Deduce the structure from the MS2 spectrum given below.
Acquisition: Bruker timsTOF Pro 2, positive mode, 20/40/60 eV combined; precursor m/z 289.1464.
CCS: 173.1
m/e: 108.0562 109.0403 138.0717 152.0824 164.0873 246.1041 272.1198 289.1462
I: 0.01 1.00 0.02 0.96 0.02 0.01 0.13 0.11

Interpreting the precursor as [M+H]+ gives M = 289.1464 - 1.0073, i.e. 288.1391 Da.
23 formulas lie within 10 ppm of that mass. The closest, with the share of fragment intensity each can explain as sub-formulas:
C7H19ClF2N8 +0.7 ppm, 100%
C15H17FN4O +1.7 ppm, 100%
C12H18F2N4O2 -2.3 ppm, 100%
C13H22FN2O2P -4.1 ppm, 100%
C10H20N6O2S +7.9 ppm, 100%
Tie-break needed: C15H17FN4O = C7H19ClF2N8 on fragment coverage. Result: C15H17FN4O (+1.7 ppm, RDBE 9).
Fragment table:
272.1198 C15H15FN3O+, loss of ammonia (H3N)
152.0824 C7H10N3O+, loss of C8H8FN
109.0403 C5H5N2O+, loss of C10H13FN2
Pretty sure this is Cn1nccc1C(=O)N1CCNCC1c1cccc(F)c1 - formula checks out as C15H17FN4O.
